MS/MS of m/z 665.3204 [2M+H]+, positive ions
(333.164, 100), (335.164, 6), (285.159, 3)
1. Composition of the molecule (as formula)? C18H24N2O2S
2. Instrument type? Bruker timsTOF Pro 2
3. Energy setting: 20 eV
4. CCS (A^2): 246.1
